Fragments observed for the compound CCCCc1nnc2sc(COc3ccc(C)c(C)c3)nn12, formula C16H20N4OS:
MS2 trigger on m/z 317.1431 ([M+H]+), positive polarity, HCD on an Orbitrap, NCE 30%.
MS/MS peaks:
- LARGE, >30%: 196.0779
- MEDIUM, 5-30%: 125.0055 127.0198 154.0307 158.0746 160.0758 317.1431
- SMALL, <5%: 135.0804 161.0837 167.0389 169.0666
